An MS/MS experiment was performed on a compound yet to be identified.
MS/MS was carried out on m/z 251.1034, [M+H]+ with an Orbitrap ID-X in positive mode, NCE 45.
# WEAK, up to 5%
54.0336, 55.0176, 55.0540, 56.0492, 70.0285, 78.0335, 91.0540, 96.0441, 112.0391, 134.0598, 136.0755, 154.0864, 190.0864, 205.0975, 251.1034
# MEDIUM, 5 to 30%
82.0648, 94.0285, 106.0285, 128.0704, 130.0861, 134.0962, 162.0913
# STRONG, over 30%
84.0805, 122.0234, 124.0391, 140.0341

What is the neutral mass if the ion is [M+H]+? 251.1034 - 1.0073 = 250.0961 Da.
A 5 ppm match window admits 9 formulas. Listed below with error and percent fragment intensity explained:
C9H15FN2O5 -1.5 ppm, 38%
C12H14N2O4 +3.1 ppm, 99%
C10H16F2N2OS +3.9 ppm, 42%
Peak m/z 122.0234 is consistent with C6H4NO2+, a subformula of C12H14N2O4 but not of C10H16F2N2OS.
Taking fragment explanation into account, C12H14N2O4 ranks highest (+3.1 ppm; RDBE 7).
The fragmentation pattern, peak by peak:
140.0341 C6H6NO3+, loss of C6H9NO
130.0861 C6H12NO2+, loss of C6H3NO2
124.0391 C6H6NO2+, loss of C6H9NO2
122.0234 C6H4NO2+, loss of C6H11NO2
84.0805 C5H10N+, loss of C7H5NO4; tetrahydropyridinium (piperidine type)
Proposed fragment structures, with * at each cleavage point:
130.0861 *N1CCCCC1C(=O)O
124.0391 *C(=O)c1ccc(=O)[nH]c1
122.0234 *C(=O)c1ccc(=O)[nH]c1
84.0805 *C1CCCCN1*
Note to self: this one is O=C(O)C1CCCCN1C(=O)c1ccc(=O)[nH]c1, C12H14N2O4.
